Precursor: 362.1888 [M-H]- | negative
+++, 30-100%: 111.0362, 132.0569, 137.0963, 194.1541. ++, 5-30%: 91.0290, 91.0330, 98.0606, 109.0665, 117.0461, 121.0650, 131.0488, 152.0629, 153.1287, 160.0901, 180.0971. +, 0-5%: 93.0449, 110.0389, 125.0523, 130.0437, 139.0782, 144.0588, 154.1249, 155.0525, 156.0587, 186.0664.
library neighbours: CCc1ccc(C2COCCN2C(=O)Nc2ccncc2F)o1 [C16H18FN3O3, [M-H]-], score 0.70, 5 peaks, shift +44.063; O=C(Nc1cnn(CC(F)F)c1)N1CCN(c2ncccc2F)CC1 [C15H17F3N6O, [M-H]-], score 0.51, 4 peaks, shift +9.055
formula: C19H26FN3O3
smiles: O=C(O)CC1(CC(=O)NC2CCN(c3ncccc3F)C2)CCCCC1
instrument: Bruker timsTOF Pro 2
collision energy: 60 eV
ccs: 191.2
